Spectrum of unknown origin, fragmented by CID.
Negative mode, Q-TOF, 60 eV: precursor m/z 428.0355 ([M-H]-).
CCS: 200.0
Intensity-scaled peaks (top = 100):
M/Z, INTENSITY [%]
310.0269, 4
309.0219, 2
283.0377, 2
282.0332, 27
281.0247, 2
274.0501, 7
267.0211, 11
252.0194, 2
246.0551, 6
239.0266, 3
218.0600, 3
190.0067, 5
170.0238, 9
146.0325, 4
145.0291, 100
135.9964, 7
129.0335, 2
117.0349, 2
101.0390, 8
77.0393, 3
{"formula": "C21H16ClNO5S", "smiles": "O=C1c2oc3ccccc3c(=O)c2C(c2ccc(Cl)cc2)N1C1CCS(=O)(=O)C1"}
